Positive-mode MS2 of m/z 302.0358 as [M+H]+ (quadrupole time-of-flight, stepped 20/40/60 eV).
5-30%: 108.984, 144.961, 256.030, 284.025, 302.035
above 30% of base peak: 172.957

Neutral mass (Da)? 301.0272
Note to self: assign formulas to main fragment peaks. 284.025 C13H12Cl2NO2+; 256.030 C12H12Cl2NO+; 172.957 C7H3Cl2O+; 144.961 C6H3Cl2+; 108.984 C6H2Cl+
Q: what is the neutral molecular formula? C13H13Cl2NO3
Structural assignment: O=C(O)C1CCCN(C(=O)c2c(Cl)cccc2Cl)C1
